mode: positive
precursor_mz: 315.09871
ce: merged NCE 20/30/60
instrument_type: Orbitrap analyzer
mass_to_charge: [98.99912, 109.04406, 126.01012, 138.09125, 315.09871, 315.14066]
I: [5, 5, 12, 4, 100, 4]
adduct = [M+Na]+
candidate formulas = C11H20N2O5S (+0.7 ppm), C17H18F2S (-0.8 ppm), C12H22ClN2O2P (-4.3 ppm); 19 CHNOPSFCl formulas within 5 ppm
formula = C11H20N2O5S
precursor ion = C11H20N2NaO5S+
rdbe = 3
groups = amide, sulfonamide, piperazine
smiles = O=S(=O)(CC)N1CCN(C(=O)C2COCCO2)CC1
